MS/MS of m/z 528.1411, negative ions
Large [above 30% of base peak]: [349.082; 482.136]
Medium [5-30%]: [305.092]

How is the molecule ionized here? [M+HCOO]-. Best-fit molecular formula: C27H21N3O6. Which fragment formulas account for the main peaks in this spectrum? 482.136 C27H20N3O6-; 349.082 C19H13N2O5-; 305.092 C18H13N2O3-. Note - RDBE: 19. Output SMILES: O=C(Cn1c(=O)n(Cc2ccc3c(c2)OCO3)c(=O)c2oc3ccccc3c21)NCc1ccccc1. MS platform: Orbitrap ID-X. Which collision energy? NCE 15.
